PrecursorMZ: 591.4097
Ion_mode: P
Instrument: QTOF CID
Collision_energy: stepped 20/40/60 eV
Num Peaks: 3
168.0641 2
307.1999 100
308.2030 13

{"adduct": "[2M+Na]+", "neutral_mass": "284.2100", "formula": "C15H28N2O3", "groups": "methoxy; urea; piperidine", "name": "4-cyclobutyl-N-(1,3-dimethoxypropan-2-yl)piperidine-1-carboxamide", "smiles": "COCC(COC)NC(=O)N1CCC(C2CCC2)CC1"}
